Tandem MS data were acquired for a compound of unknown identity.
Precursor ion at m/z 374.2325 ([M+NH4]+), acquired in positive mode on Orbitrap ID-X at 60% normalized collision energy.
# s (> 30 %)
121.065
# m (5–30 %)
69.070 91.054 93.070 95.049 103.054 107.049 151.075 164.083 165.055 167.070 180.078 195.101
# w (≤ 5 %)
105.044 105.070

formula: C22H28O4
groups: methoxy; benzene ring; prenyl
smiles: COc1cc(CCc2ccc(OCC=C(C)C)cc2)cc(OC)c1OC
